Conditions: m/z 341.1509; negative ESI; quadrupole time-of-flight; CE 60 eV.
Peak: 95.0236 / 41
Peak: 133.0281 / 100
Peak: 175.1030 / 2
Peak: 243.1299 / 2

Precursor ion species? [M-H]-
Uncharged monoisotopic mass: 342.1580
Which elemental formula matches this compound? C19H22N2O4
Fragment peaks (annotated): 133.0281 C8H5O2-
Propose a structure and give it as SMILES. o1c(C)cc(C(=O)N2CCN(C(=O)Cc3ccccc3O)CC2)c1C
Compound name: 1-[4-(2,5-dimethylfuran-3-carbonyl)piperazin-1-yl]-2-(2-hydroxyphenyl)ethan-1-one
